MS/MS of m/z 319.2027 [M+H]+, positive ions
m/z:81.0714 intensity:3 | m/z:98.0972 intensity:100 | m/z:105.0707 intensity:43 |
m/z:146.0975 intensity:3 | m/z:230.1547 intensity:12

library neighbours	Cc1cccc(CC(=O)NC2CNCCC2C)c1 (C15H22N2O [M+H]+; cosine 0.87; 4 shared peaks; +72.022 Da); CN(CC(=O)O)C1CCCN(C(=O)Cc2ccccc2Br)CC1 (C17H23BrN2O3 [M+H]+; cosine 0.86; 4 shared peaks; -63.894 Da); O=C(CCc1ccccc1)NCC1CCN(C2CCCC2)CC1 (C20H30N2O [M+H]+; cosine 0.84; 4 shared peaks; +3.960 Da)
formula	C18H26N2O3
precursor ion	C18H27N2O3+
fragments	230.1547 C15H20NO+; 105.0707 C8H9+; 98.0972 C6H12N+; 81.0714 C6H9+
smiles	Cc1ccc(CC(=O)N2CCCC(N(C)CC(=O)O)CC2)cc1
name	2-[methyl({1-[2-(4-methylphenyl)acetyl]azepan-4-yl})amino]acetic acid
instrument	Bruker timsTOF Pro 2
collision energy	40 eV
